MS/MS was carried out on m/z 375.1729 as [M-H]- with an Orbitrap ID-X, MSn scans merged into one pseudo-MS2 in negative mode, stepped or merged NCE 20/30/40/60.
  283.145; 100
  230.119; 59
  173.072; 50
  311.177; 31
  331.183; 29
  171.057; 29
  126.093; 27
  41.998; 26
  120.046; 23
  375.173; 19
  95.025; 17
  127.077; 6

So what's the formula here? C20H25FN2O4. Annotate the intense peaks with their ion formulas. 331.183 C19H24FN2O2-; 311.177 C19H23N2O2-; 283.145 C17H19N2O2-; 126.093 C7H12NO-; 120.046 C7H6NO-; 41.998 CNO-. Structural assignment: O=C(O)c1ccc(C(=O)N2CCC(NC(=O)C3CCCCC3)CC2)c(F)c1.
